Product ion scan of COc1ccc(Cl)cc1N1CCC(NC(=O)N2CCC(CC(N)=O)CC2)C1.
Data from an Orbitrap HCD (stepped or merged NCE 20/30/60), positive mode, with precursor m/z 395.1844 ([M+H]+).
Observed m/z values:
strong (>30%): 253.074 [C12H14ClN2O2+] 143.118 [C7H15N2O+]
medium (5-30%): 210.068 [C11H13ClNO+] 82.065 [C5H8N+] 195.044 126.091 [C7H12NO+] 81.069 [C6H9+] 167.013 395.185 [C19H28ClN4O3+] 194.036 [C10H9ClNO+] 170.036 [C8H9ClNO+] 84.080 [C5H10N+] 208.052 [C11H11ClNO+]
weak (<5%): 225.042 [C10H10ClN2O2+] 55.054 [C4H7+] 109.064 [C7H9O+]
